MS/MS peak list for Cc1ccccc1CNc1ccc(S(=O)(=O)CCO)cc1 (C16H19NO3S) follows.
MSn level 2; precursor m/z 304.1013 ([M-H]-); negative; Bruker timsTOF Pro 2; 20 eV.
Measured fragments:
304.1019;91 274.0916;25 259.0672;7 211.1017;3 200.0389;100 170.0276;3 155.0048;4 76.9700;2
CCS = 175.5
